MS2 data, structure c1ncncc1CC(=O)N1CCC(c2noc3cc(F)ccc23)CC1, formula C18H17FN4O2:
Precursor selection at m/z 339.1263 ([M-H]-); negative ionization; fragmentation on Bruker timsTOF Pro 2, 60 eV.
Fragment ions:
strong (>30%): 116.014 [C7H2NO-] 136.020 [C7H3FNO-]
medium (5-30%): 111.025
weak (<5%): 124.033 176.054 [C10H7FNO-] 202.067
